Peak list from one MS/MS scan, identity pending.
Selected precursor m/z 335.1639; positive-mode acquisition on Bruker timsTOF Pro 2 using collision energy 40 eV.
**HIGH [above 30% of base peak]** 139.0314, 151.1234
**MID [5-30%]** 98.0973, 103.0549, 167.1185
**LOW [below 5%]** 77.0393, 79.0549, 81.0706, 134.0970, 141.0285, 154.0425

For [M+H]+ the neutral molecule weighs 335.1639 - 1.0073 = 334.1566.
Q: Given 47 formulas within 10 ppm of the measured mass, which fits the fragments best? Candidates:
C12H20F2N6O3 +0.4 ppm, 100%
C17H23ClN4O +1.7 ppm, 99%
C16H23N4O2P +2.3 ppm, 99%
C15H19FN6O2 +3.8 ppm, 100%
C12H23FN6O2S -6.3 ppm, 100%
Candidates C17H23ClN4O and C12H20F2N6O3 explain the spectrum equally; C17H23ClN4O is correct (+1.7 ppm, RDBE 8).
Going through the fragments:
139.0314 C8H8Cl+, loss of C9H16N4O
103.0549 C8H7+, loss of C9H17ClN4O
98.0973 C6H12N+, loss of C11H12ClN3O
81.0706 C6H9+, loss of C11H15ClN4O
77.0393 C6H5+, loss of C11H19ClN4O; phenyl
Give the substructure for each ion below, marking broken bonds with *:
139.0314 *Cc1ccc(C)c(Cl)c1
103.0549 *Cc1ccc(C)c(*)c1
98.0973 *NC1CCCCC1*
81.0706 *C1CCCCC1*
Match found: C17H23ClN4O / Cc1ccc(CNC2CCCCC2n2cc(CO)nn2)cc1Cl
